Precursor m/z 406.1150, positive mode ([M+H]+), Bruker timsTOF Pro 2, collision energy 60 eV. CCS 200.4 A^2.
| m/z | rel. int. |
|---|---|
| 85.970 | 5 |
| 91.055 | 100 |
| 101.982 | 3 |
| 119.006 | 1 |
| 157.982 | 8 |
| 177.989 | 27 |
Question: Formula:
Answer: C18H17F2N5O2S
Question: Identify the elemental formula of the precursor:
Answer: C18H18F2N5O2S+
Question: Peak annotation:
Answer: 177.989 C4H2F2N3OS+; 157.982 C4HFN3OS+
Question: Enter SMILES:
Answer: c1(C2OCCC2C(=O)Nc2nnc(C(F)F)s2)cnn(Cc2ccccc2)c1
